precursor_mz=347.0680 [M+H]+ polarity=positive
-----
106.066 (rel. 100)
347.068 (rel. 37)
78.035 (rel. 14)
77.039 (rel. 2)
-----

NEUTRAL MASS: 346.0599
CANDIDATE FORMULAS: C14H13F3N2O3S (+2.4 ppm), C13H18ClF3O3S (-2.9 ppm), C11H20ClO8P (+6.6 ppm), C16H12ClFN4O2 (-7.4 ppm); 125 CHNOPSFCl formulas within 10 ppm
FORMULA: C14H13F3N2O3S
RDBE: 8
SMILES: CC(NS(=O)(=O)c1ccccc1OC(F)(F)F)c1ccccn1
INSTRUMENT: Bruker timsTOF Pro 2
COLLISION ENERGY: stepped 20/40/60 eV
CCS: 166.2
